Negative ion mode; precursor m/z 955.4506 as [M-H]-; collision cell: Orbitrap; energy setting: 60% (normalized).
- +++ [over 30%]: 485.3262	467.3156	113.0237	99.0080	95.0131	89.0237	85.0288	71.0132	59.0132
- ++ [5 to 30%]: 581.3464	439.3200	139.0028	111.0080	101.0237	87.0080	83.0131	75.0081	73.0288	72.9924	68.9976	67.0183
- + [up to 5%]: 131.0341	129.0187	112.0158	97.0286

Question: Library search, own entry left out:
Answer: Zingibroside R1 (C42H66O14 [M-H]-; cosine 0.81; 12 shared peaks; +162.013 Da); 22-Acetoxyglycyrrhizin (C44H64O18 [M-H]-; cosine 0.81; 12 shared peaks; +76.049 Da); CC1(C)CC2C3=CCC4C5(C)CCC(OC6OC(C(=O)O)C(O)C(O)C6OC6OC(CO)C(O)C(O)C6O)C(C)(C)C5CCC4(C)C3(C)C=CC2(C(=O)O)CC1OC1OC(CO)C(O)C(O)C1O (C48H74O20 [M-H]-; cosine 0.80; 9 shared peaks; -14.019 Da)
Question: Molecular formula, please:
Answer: C47H72O20
Question: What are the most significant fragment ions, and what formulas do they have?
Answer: 113.0237 C5H5O3-; 89.0237 C3H5O3-; 85.0288 C4H5O2-; 71.0132 C3H3O2-; 59.0132 C2H3O2-
Question: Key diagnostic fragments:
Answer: 113.0237 = hexuronic-acid or hexose ring fragment; 59.0132 = acetate or sugar cross-ring ion
Question: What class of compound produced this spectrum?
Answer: Lipids and lipid-like molecules > Steroids and steroid derivatives
Question: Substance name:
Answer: Celosin H
Question: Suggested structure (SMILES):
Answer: CC1(C)CCC2(C(=O)OC3OC(CO)C(O)C(O)C3O)CCC3(C)C(=CCC4C5(C)CC(O)C(OC6OC(C(=O)O)C(O)C(OC7OCC(O)C(O)C7O)C6O)C(C)(C=O)C5CCC43C)C2C1
